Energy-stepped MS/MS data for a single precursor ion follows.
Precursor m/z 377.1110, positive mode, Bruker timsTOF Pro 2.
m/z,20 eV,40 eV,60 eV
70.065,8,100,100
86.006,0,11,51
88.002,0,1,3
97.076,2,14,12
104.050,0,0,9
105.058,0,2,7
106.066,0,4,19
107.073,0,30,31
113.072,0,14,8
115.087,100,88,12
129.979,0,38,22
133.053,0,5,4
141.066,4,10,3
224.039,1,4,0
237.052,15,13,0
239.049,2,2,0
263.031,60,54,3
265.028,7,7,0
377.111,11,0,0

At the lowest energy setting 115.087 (C5H11N2O+) is the base peak; at the highest, 70.065 (C4H8N+) is.
ADDUCT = [M+H]+
FRAGMENTS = 263.031 C12H11N2OS2+; 237.052 C11H13N2S2+; 129.979 C4H4NS2+; 115.087 C5H11N2O+; 113.072 C5H9N2O+; 107.073 C7H9N+; 106.066 C7H8N+; 97.076 C5H9N2+
FORMULA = C17H20N4O2S2
SMILES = c1c(Sc2nc(C)cs2)ccc(NC(=O)NC2CCCNC2=O)c1C
